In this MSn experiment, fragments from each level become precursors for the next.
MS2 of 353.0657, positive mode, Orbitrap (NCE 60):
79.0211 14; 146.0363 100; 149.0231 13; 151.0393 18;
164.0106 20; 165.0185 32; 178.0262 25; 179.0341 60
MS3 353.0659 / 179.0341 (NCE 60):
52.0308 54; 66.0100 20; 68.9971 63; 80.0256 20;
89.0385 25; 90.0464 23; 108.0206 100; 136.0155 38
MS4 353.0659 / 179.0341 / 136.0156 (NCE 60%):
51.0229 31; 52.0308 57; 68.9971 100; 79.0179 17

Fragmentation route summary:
C19H13O7+, minus C10H6O3 gives C9H7O4+, minus C2H3O gives C7H4O3+
1. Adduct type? [M+H]+
2. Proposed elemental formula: C19H12O7
3. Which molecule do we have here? Daphnoretin
4. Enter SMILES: COc1cc2cc(Oc3ccc4ccc(=O)oc4c3)c(=O)oc2cc1O
5. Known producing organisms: Wikstroemia indica, Stellera chamaejasme, Securigera varia, Edgeworthia chrysantha and others
